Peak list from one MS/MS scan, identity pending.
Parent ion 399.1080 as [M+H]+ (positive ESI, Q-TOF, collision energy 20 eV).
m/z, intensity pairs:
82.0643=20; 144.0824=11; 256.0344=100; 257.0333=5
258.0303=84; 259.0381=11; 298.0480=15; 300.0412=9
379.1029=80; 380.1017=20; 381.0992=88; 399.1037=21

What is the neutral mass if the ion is [M+H]+? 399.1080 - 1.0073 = 398.1007 Da.
Allowing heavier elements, C18H24BrFN2O2 fits at +0.5 ppm (RDBE 7).
Main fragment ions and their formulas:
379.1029 C18H24BrN2O2+, loss of hydrogen fluoride (FH)
300.0412 C13H16BrFNO+, loss of C5H9NO
298.0480 C13H16BrFN2+, loss of C5H9O2
144.0824 C7H11FNO+, loss of C11H14BrNO
82.0643 C5H8N+, loss of C13H17BrFNO2
Substructures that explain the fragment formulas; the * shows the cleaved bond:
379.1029 *C1CNCCC1CC(=O)N1CCCC1c1cc(Br)ccc1OC
144.0824 *C(=O)CC1CCNCC1F
82.0643 *C1CCNCC1*
The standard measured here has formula C18H24BrFN2O2 and structure COc1ccc(Br)cc1C1CCCN1C(=O)CC1CCNCC1F.
